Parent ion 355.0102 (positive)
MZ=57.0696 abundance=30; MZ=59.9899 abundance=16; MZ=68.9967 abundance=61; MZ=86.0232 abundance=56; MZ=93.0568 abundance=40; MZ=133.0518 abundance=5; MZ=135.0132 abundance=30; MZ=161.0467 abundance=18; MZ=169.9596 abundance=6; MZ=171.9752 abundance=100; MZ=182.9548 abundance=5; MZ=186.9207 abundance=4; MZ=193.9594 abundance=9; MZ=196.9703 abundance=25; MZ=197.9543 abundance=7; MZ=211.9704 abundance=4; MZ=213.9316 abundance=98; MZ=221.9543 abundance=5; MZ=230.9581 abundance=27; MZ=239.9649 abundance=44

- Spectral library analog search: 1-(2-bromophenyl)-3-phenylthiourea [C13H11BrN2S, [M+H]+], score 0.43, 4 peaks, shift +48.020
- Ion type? [M+H]+
- Suggest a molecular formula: C14H15BrN2O2S
- 2D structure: O=c1cc(O)nc(SCC(C)C)n1-c1ccc(Br)cc1
- MS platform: Orbitrap ID-X
- Which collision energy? NCE 60%
